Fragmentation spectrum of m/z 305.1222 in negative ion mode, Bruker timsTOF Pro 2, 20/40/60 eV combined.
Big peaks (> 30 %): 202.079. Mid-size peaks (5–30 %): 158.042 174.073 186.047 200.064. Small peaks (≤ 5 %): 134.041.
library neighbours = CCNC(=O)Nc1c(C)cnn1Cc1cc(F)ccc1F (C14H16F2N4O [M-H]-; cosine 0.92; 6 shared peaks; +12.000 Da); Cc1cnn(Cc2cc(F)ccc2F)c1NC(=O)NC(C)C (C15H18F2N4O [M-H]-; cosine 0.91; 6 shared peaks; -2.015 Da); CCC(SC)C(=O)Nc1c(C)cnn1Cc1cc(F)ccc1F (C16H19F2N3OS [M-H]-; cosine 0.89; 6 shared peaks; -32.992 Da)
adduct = [M-H]-
formula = C15H16F2N4O
precursor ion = C15H15F2N4O-
smiles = Cc1cnn(Cc2cc(F)ccc2F)c1NC(=O)NC1CC1
